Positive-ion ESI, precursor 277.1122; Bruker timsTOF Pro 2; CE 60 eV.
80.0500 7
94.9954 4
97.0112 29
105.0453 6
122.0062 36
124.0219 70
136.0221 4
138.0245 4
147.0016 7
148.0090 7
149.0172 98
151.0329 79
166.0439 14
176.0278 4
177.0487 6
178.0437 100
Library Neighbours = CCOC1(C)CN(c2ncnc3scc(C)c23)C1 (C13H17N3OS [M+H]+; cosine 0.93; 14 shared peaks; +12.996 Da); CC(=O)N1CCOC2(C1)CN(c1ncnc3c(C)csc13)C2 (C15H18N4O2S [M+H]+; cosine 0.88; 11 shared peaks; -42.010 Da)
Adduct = [M+H]+
Formula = C13H16N4OS
Fragments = 178.0437 C8H8N3S+, 151.0329 C7H7N2S+, 149.0172 C7H5N2S+
Rdbe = 8
Name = N-ethyl-1-{7-methylthieno[3,2-d]pyrimidin-4-yl}azetidine-3-carboxamide
Smiles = CCNC(=O)C1CN(c2ncnc3c(C)csc23)C1
